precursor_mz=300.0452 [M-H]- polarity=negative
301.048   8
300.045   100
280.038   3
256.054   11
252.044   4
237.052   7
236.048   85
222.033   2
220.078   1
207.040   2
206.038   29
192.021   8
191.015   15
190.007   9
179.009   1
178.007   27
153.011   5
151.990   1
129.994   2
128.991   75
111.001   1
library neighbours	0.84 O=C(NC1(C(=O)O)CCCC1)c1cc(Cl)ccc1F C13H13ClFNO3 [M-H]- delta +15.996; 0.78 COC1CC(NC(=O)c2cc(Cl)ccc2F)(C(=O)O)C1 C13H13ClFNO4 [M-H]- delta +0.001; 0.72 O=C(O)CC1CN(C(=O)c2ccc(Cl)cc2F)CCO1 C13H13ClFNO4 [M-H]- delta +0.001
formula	C13H13ClFNO4
fragments	236.048 C12H11ClNO2-, 206.038 C11H9ClNO-, 128.991 C6H3ClF-
smiles	O=C(NC1(C(=O)O)CCOCC1)c1cc(Cl)ccc1F
instrument	Bruker timsTOF Pro 2
collision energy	20/40/60 eV combined
ccs	167.1
